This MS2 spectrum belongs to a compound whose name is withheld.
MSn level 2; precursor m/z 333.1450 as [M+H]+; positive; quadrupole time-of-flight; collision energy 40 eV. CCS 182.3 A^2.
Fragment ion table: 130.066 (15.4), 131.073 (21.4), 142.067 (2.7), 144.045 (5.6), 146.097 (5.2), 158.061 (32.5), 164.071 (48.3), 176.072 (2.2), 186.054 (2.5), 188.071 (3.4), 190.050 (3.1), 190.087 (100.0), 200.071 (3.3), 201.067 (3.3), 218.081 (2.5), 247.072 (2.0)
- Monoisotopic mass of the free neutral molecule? 332.1372
- Looking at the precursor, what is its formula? C17H21N2O5+
- Which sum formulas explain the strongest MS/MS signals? 190.087 C11H12NO2+; 164.071 C9H10NO2+; 158.061 C10H8NO+; 131.073 C9H9N+; 130.066 C9H8N+
- Determine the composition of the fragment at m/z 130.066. C9H8N+
- Neutral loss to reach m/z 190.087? C6H9NO3
- Give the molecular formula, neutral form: C17H20N2O5
- Sum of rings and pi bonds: 9
- Which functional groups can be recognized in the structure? ester, lactam, methoxy, carbamate, benzene ring
- Report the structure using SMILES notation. C(=O)(NC1CCc2cc(C(=O)OC)ccc2NC1=O)OCC1CC1
